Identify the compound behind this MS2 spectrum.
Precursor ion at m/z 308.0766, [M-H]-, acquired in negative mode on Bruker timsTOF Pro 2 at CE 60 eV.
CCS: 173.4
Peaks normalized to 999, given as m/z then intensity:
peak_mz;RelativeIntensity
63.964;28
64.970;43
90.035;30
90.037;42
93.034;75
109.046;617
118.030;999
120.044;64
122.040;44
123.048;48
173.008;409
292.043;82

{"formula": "C15H16FNO3S", "smiles": "COc1ccc(CNS(=O)(=O)c2ccc(F)c(C)c2)cc1"}
